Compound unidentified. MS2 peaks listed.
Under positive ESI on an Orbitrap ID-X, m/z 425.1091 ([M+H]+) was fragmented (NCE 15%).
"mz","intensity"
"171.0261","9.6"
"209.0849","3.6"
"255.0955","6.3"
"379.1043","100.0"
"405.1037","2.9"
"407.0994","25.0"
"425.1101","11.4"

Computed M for [M+H]+: 425.1091 - 1.0073 = 424.1018
5 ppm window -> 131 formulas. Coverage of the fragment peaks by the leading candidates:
C20H16N4O7 -0.2 ppm, 13%
C16H12F4N8O2 -0.3 ppm, 13%
C18H18F2N4O4S +0.3 ppm, 13%
C26H14F2N2O2 -1.2 ppm, 13%
C20H19ClF2N2O4 +4.0 ppm, 100%
The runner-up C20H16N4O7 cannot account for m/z 405.1037, which C20H19ClF2N2O4 explains as C20H19ClFN2O4+.
Selected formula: C20H19ClF2N2O4 (error +4.0 ppm, RDBE 11).
Given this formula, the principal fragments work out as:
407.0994 C20H18ClF2N2O3+, loss of water (H2O)
379.1043 C19H18ClF2N2O2+, loss of CH2O2
171.0261 C8H5F2O2+, loss of C12H15ClN2O2
Bond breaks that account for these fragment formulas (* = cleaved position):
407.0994 *C(C(=O)N1CCN(C(=O)c2ccccc2OC(F)F)CC1)c1ccccc1Cl
171.0261 *C(=O)c1ccccc1OC(F)F
We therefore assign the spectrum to O=C(c1ccccc1OC(F)F)N1CCN(C(=O)C(O)c2ccccc2Cl)CC1, a compound of formula C20H19ClF2N2O4.
Isomeric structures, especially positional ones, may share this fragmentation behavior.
